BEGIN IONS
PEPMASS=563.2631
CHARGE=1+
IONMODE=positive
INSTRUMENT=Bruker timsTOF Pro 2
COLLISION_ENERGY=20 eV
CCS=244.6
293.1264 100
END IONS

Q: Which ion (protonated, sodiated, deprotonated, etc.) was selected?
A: [2M+Na]+
Q: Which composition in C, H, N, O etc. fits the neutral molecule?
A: C16H18N2O2
Q: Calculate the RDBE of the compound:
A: 9
